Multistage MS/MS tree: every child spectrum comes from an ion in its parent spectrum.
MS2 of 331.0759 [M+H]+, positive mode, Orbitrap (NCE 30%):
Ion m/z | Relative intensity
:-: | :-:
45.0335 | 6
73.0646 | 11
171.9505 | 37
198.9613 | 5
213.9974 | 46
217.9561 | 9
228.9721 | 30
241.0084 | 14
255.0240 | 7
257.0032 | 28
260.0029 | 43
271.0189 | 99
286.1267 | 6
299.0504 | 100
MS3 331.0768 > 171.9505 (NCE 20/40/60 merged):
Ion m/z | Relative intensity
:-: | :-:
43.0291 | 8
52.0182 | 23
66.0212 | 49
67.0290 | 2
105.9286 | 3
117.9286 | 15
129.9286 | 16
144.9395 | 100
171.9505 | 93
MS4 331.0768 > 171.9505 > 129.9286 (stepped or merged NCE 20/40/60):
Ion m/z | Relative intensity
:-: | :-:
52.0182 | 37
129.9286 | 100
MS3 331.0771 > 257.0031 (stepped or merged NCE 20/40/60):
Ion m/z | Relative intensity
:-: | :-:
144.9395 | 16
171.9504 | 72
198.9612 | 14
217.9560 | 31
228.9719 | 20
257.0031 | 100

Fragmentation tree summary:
C12H20BrN4O2+ -(C8H17NO2)-> C4H3BrN3+ -(CH2N2)-> C3HBrN+
C12H20BrN4O2+ -(C4H10O)-> C8H10BrN4O+
{"formula": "C12H19BrN4O2", "smiles": "COCCCNC(=O)c1nc(NC(C)C)ncc1Br"}
